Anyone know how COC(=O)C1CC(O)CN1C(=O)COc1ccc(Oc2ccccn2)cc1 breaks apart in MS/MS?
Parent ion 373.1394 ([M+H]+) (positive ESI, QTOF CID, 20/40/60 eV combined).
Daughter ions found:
mz,intensity
78.0345,11
80.0503,7
86.0607,13
96.0453,4
100.0761,4
128.0698,6
130.0869,15
158.0816,16
170.0605,42
172.0760,15
186.0559,6
188.0710,7
200.0713,47
228.0665,4
295.1084,41
373.1399,100
Ion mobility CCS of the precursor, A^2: 179.7
